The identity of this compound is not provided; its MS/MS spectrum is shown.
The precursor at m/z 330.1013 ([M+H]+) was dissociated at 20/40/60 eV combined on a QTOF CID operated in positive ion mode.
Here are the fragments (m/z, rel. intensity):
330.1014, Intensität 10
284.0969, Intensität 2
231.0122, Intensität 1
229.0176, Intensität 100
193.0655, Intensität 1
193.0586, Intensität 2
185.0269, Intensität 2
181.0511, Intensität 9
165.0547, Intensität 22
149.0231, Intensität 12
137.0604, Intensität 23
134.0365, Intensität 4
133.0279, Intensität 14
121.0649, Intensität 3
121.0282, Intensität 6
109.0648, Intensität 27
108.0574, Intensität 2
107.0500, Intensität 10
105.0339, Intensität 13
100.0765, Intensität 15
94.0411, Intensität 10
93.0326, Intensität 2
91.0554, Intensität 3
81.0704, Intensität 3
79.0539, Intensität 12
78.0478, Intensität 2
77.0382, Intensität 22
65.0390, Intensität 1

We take [M+H]+, so the intact neutral weighs 330.1013 - 1.0073 = 329.0940 Da.
Neutral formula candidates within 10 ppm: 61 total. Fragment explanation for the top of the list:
C13H17FN3O4P -0.1 ppm, 99%
C15H15N5O2S -1.9 ppm, 99%
C14H19NO6S +2.2 ppm, 99%
C16H16N3O3P +3.3 ppm, 99%
C15H12FN5O3 +4.9 ppm, 100%
No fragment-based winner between C14H19NO6S and C15H12FN5O3; C14H19NO6S is assigned (+2.2 ppm, RDBE 6).
The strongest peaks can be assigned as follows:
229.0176 C9H9O5S+, loss of C5H11NO
165.0547 C9H9O3+, loss of C5H11NO3S
137.0604 C8H9O2+, loss of C6H11NO4S
109.0648 C7H9O+, loss of C7H11NO5S
77.0382 C6H5+, loss of C8H15NO6S; phenyl
Interpreted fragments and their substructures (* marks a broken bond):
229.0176 *S(=O)(=O)c1ccc(OC)c(CC(=O)O)c1
165.0547 *c1ccc(OC)c(CC(=O)O)c1
137.0604 *c1ccc(*)c(CC(=O)O)c1
109.0648 *c1ccc(OC)c(*)c1
These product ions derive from O(C)c1ccc(S(=O)(=O)N2CCOCC2C)cc1CC(=O)O, molecular formula C14H19NO6S.
